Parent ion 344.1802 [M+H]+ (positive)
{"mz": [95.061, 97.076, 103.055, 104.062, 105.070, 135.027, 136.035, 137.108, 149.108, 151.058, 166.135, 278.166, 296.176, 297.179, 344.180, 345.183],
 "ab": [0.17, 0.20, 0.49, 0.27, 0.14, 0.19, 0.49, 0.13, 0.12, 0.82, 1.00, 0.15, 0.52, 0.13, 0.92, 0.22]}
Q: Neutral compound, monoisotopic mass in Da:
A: 343.1718
Q: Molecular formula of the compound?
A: C19H25N3OS
Q: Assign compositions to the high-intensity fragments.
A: 296.176 C18H22N3O+; 166.135 C9H16N3+; 151.058 C9H11S+
Q: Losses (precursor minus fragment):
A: CH4S (methanethiol) to 296.176
Q: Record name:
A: 1-[3-(5-methyl-1H-pyrazol-3-yl)piperidin-1-yl]-3-(methylsulfanyl)-2-phenylpropan-1-one
Q: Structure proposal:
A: C(CSC)(C(=O)N1CCCC(c2cc(C)[nH]n2)C1)c1ccccc1
Q: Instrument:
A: Bruker timsTOF Pro 2
Q: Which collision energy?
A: 20/40/60 eV combined
Q: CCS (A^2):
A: 179.2
